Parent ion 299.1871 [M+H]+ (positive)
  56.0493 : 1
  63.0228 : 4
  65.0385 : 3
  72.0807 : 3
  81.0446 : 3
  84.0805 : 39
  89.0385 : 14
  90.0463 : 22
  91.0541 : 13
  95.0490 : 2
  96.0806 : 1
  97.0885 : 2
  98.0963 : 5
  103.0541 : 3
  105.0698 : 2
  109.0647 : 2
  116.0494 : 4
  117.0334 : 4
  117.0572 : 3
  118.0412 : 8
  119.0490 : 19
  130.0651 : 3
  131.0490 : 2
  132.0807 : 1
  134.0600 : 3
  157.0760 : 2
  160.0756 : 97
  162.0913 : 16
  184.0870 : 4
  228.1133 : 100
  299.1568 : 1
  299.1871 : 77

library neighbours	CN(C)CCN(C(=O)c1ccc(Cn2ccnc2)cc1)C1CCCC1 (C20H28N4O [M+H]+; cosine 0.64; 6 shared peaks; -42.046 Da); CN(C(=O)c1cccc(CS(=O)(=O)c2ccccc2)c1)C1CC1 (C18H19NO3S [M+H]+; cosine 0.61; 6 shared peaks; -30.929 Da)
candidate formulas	C9H24ClFN8 (+0.6 ppm), C17H22N4O (+1.6 ppm), C13H27FO6 (+2.2 ppm), C15H27N2O2P (-4.0 ppm); 8 CHNOPSFCl formulas within 5 ppm
formula	C17H22N4O
neutral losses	C4H9N (pyrrolidine) to 228.1133
groups	amide; tertiary amine; benzene ring; pyrrolidine; imidazole
smiles	O=C(NCCN1CCCC1)c1cccc(Cn2ccnc2)c1
instrument	Orbitrap ID-X, MSn scans merged into one pseudo-MS2
collision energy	NCE 20/30/40/60 merged
